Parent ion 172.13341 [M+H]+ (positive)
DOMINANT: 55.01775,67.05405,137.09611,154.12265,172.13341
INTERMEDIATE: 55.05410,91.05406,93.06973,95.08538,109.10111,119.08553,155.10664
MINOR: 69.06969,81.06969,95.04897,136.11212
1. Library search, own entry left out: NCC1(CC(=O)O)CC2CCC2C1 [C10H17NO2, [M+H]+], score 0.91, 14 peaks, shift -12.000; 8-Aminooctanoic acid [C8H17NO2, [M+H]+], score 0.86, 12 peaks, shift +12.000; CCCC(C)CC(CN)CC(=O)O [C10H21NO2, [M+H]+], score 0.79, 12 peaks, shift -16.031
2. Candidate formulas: C9H17NO2 (+1.2 ppm)
3. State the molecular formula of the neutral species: C9H17NO2
4. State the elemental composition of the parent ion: C9H18NO2+
5. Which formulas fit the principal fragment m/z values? 154.12265 C9H16NO+; 137.09611 C9H13O+; 55.01775 C3H3O+
6. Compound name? gabapentin
7. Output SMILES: NCC1(CC(=O)O)CCCCC1
8. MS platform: Orbitrap ID-X
9. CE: merged NCE 20/30/60
